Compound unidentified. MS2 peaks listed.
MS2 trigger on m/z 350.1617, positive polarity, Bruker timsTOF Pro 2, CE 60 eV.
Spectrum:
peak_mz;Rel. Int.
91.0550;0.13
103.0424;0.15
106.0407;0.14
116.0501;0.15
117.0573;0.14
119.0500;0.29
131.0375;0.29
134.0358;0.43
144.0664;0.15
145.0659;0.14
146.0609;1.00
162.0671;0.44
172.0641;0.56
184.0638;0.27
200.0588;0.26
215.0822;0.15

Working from [M+H]+: M = 350.1617 - 1.0073 = 349.1544 Da.
10 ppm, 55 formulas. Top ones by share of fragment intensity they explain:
C19H19N5O2 +1.6 ppm, 100%
C16H20FN5O3 -1.7 ppm, 100%
C17H24N3O3P -3.2 ppm, 100%
Equal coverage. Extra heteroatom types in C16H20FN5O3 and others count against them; C19H19N5O2 stands (+1.6 ppm, RDBE 13).
Peak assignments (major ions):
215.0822 C12H11N2O2+, loss of C7H9N3
200.0588 C9H6N5O+, loss of C10H14O
184.0638 C9H6N5+, loss of C10H14O2
172.0641 C8H6N5+, loss of C11H14O2
162.0671 C8H8N3O+, loss of C11H12N2O
134.0358 C6H4N3O+, loss of C13H16N2O
106.0407 C5H4N3+, loss of C14H16N2O2
103.0424 C7H5N+, loss of C12H15N4O2
91.0550 C7H7+, loss of C12H13N5O2
Cleavage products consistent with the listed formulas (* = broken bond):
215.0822 *C(=O)c1cc(C)n(-c2ccc(OC)cc2)n1
200.0588 *c1ncc(NC(=O)c2cc(C)n(*)n2)cn1
162.0671 *C(=O)Nc1cnc(C2CC2)nc1
It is N-(2-cyclopropylpyrimidin-5-yl)-1-(4-methoxyphenyl)-5-methyl-1H-pyrazole-3-carboxamide, C19H19N5O2; SMILES string COc1ccc(-n2nc(C(=O)Nc3cnc(C4CC4)nc3)cc2C)cc1.
